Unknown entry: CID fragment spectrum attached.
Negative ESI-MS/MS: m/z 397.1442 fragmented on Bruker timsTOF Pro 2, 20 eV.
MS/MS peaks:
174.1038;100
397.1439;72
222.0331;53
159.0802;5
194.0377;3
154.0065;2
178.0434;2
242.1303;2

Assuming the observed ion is [M-H]-, M is 397.1442 + 1.0073 = 398.1515 Da.
The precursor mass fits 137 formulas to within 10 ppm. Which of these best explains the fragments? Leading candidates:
C16H20F2N6O4 +0.2 ppm, 100%
C14H23ClN10S -0.4 ppm, 100%
C26H22O4 -0.8 ppm, 100%
C21H23ClN4O2 +1.3 ppm, 100%
NOTE: C21H23ClN4O2 and C26H22O4 tie on coverage -> reporting C21H23ClN4O2 (+1.3 ppm, RDBE 12)
Working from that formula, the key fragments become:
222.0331 C11H9ClNO2-, loss of C10H13N3
194.0377 C10H9ClNO-, loss of C11H13N3O
174.1038 C10H12N3-, loss of C11H10ClNO2
Give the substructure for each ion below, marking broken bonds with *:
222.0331 *C(=O)CCCNC(=O)c1ccc(Cl)cc1
194.0377 *CCCNC(=O)c1ccc(Cl)cc1
174.1038 *Nc1cc(C)c(N(C)C)cc1C#N
Taken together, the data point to 4-[(4-chlorophenyl)formamido]-N-[2-cyano-4-(dimethylamino)-5-methylphenyl]butanamide (C21H23ClN4O2; Cc1cc(NC(=O)CCCNC(=O)c2ccc(Cl)cc2)c(C#N)cc1N(C)C).
